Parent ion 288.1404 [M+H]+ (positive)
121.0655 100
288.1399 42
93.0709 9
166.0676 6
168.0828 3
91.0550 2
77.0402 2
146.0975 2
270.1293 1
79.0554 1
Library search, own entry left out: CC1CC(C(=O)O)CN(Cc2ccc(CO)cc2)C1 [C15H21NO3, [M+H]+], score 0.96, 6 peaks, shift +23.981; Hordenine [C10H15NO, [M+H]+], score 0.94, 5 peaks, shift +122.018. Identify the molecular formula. C17H18FNO2. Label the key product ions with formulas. 166.0676 C9H9FNO+. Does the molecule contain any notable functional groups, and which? alcohol, tertiary amine, benzene ring, aryl fluoride. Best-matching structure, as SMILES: OCc1ccc(CN2CCOc3cccc(F)c3C2)cc1. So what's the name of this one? {4-[(6-fluoro-2,3,4,5-tetrahydro-1,4-benzoxazepin-4-yl)methyl]phenyl}methanol. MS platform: Bruker timsTOF Pro 2. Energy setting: 20 eV.
